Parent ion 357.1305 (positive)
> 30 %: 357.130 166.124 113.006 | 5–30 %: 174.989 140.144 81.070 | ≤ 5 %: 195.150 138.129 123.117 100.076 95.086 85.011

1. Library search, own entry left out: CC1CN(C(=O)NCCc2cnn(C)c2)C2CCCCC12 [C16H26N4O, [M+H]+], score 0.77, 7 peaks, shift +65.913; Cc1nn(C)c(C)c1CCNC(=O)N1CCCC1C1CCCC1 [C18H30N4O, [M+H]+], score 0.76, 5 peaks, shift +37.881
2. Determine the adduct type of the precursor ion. [M+H]+
3. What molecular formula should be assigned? C16H24N2O3S2
4. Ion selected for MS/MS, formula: C16H25N2O3S2+
5. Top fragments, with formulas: 166.124 C10H16NO+; 140.144 C9H18N+; 81.070 C6H9+
6. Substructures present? sulfone, urea, pyrrolidine, thiophene
7. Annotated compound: 3-cyclopentyl-N-[(5-methanesulfonylthiophen-2-yl)methyl]pyrrolidine-1-carboxamide
8. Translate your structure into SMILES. CS(=O)(=O)c1ccc(CNC(=O)N2CCC(C3CCCC3)C2)s1
9. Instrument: Bruker timsTOF Pro 2
10. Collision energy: stepped 20/40/60 eV
11. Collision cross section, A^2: 191.8
